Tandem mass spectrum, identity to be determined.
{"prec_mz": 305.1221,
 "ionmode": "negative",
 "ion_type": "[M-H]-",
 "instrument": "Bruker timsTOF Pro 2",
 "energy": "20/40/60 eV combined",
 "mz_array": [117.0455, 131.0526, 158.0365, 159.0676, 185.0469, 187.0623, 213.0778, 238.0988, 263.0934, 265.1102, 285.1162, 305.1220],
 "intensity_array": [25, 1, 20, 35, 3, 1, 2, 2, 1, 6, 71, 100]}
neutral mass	306.1292
precursor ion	C15H15F2N4O-
neutral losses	FH (hydrogen fluoride) to 285.1162
formula	C15H16F2N4O
smiles	O=C(Nc1ccc(-n2cncn2)cc1)C1CCC(F)(F)CC1
